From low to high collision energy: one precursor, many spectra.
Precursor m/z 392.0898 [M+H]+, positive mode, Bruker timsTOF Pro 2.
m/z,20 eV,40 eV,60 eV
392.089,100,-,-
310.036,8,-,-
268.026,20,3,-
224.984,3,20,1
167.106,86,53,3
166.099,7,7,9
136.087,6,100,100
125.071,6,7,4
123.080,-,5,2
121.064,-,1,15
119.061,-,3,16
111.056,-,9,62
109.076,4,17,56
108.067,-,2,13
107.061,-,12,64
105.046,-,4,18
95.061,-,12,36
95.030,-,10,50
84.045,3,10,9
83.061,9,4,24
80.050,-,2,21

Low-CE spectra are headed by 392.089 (C15H17F3N3O4S+); high-CE spectra are headed by 136.087 (C7H10N3+).
1. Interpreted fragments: 268.026 C9H9F3NO3S+; 224.984 C7H4F3O3S+; 136.087 C7H10N3+; 111.056 C5H7N2O+; 109.076 C6H9N2+; 107.061 C6H7N2+; 84.045 C4H6NO+; 83.061 C4H7N2+
2. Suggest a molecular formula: C15H16F3N3O4S
3. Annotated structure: Cn1cc(C2CN(S(=O)(=O)c3ccccc3OC(F)(F)F)CCO2)cn1
4. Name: 2-(1-methyl-1H-pyrazol-4-yl)-4-[2-(trifluoromethoxy)benzenesulfonyl]morpholine
